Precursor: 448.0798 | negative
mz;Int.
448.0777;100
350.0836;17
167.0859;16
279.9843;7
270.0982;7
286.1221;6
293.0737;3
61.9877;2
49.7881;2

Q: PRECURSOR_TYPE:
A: [M-H]-
Q: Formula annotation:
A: C23H19N3O3S2
Q: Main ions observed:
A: 279.9843 C10H6N3O3S2-
Q: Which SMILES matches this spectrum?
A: O=C(Nc1ccc(S(=O)(=O)Nc2nccs2)cc1)C(c1ccccc1)c1ccccc1
Q: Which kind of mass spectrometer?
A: Orbitrap ID-X
Q: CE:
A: NCE 20
